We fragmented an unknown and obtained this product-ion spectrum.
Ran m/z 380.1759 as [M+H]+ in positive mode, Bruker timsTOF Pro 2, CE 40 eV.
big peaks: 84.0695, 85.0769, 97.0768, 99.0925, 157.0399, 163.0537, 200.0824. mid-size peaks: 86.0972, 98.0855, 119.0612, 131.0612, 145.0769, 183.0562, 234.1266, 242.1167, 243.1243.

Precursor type [M+H]+; M(neutral) = 380.1759 - 1.0073 = 379.1686 Da.
formula_candidates=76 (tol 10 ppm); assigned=C17H25N5O3S; error=+2.1 ppm; rdbe=8
The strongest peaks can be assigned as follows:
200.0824 C11H10N3O+, loss of C6H16N2O2S
163.0537 C5H11N2O2S+, loss of C12H15N3O
99.0925 C5H11N2+, loss of C12H15N3O3S
97.0768 C5H9N2+, loss of C12H17N3O3S
85.0769 C4H9N2+, loss of C13H17N3O3S
So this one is N-(4-cyanophenyl)-2-[4-(diethylsulfamoyl)piperazin-1-yl]acetamide, C17H25N5O3S, with SMILES CCN(CC)S(=O)(=O)N1CCN(CC(=O)Nc2ccc(C#N)cc2)CC1.
Isomeric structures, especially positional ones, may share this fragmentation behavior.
